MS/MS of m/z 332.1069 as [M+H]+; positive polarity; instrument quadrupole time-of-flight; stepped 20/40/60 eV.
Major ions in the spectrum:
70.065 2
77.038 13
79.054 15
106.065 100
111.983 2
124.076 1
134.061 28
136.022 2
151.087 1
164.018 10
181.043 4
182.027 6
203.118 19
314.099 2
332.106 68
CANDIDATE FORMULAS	C16H17N3O3S (+1.7 ppm), C16H20ClF2NS (+7.0 ppm), C11H21ClF2N3O2P (-9.6 ppm); 67 CHNOPSFCl formulas within 10 ppm
FORMULA	C16H17N3O3S
FRAGMENTS	203.118 C12H15N2O+; 134.061 C8H8NO+; 106.065 C7H8N+
NAME	2-[1-(3,5-dimethylpyridine-2-carbonyl)pyrrolidin-2-yl]-1,3-thiazole-4-carboxylic acid
SMILES	Cc1cnc(C(=O)N2CCCC2c2nc(C(=O)O)cs2)c(C)c1
